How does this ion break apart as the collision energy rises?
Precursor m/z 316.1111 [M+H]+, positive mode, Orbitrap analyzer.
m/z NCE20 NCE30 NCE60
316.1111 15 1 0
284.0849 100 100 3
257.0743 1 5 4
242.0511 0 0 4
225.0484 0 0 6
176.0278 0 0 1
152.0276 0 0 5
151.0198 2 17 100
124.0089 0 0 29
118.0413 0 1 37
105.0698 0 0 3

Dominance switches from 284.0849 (C15H14N3OS+) to 151.0198 (C6H5N3S+) across the collision energy range.
formula: C16H17N3O2S
smiles: COc1ccccc1C(CNc1ncnc2ccsc12)OC
